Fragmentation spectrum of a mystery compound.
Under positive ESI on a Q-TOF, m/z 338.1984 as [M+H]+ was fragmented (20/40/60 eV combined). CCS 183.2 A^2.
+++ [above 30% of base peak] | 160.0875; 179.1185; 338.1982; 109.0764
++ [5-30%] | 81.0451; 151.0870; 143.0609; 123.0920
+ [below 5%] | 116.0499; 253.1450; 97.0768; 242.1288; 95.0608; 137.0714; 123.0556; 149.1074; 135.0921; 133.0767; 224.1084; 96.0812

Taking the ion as [M+H]+, the neutral mass is 338.1984 - 1.0073 = 337.1911 Da.
A 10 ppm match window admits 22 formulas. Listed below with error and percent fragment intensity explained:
C16H24FN5O2 -0.8 ppm, 98%
C17H28N3O2P -2.3 ppm, 97%
C19H23N5O +2.6 ppm, 100%
C18H28ClN3O -2.9 ppm, 93%
C16H27N5OS -7.4 ppm, 97%
Parsimony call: C19H23N5O (+2.6 ppm, RDBE 11) beats C16H24FN5O2, which covers the fragments equally but needs more heteroatom kinds.
Can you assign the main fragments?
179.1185 C10H15N2O+, loss of C9H9N3
160.0875 C9H10N3+, loss of C10H14N2O
151.0870 C8H11N2O+, loss of C11H13N3
143.0609 C9H7N2+, loss of C10H17N3O
123.0920 C7H11N2+, loss of C12H13N3O
116.0499 C8H6N+, loss of C11H18N4O
109.0764 C6H9N2+, loss of C13H15N3O
97.0768 C5H9N2+, loss of C14H15N3O
81.0451 C4H5N2+, loss of C15H19N3O
Structural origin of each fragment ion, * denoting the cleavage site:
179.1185 *C1CCCOC1c1cnn(CC)c1
160.0875 *Nc1ncnc2c(C)cccc12
143.0609 *c1ncnc2c(C)cccc12
109.0764 *C(*)c1cnn(CC)c1
Candidate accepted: O1CCCC(Nc2ncnc3c(C)cccc23)C1c1cnn(CC)c1, C19H23N5O.
